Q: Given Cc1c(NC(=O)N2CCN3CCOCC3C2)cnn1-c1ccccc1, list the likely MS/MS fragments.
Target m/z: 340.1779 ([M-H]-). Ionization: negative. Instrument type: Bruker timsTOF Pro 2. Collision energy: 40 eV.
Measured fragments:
86.0614 5 C4H8NO-
102.0349 9
116.0489 4
122.0367 9 C5H4N3O-
141.1044 2 C7H13N2O-
143.0614 41 C9H7N2-
144.0446 2
155.0612 8 C10H7N2-
157.0410 12
171.0565 100 C10H7N2O-
198.0675 70 C11H8N3O-
313.1654 3 C17H21N4O2-
340.1784 26 C18H22N5O2-
